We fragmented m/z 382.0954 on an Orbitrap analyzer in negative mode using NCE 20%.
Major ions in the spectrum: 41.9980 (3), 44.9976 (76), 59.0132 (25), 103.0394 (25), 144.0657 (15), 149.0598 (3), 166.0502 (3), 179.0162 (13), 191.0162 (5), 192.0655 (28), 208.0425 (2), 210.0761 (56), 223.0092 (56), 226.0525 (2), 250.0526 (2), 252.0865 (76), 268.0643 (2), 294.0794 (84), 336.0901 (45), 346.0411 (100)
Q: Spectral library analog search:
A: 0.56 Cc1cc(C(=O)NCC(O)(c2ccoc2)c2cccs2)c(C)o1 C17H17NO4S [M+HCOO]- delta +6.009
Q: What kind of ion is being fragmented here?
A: [M+HCOO]-
Q: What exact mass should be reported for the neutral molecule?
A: 337.0984
Q: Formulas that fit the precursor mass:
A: C13H17F2NO7 (-0.3 ppm), C9H22ClF2N5S2 (-0.4 ppm), C12H12F5N5O (+3.0 ppm), C16H19NO5S (-3.5 ppm), C14H13F2N5O3 (-4.3 ppm); 38 CHNOPSFCl formulas within 5 ppm
Q: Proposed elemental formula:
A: C16H19NO5S
